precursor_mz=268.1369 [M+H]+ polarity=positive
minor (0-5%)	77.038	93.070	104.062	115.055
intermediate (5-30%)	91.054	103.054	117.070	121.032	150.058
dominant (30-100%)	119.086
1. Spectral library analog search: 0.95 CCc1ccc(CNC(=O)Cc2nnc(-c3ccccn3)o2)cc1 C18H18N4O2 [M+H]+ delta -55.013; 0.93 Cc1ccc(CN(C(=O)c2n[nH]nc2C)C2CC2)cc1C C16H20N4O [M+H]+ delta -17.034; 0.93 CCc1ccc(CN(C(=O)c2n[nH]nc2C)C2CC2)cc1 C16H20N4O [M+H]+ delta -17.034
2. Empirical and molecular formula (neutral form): C14H21NO2S
3. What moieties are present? sulfone; tertiary amine; benzene ring
4. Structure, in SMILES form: Cc1cccc(C(C)N2CCCS(=O)(=O)CC2)c1
5. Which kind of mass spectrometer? Bruker timsTOF Pro 2
6. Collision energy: 40 eV
7. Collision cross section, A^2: 159.6
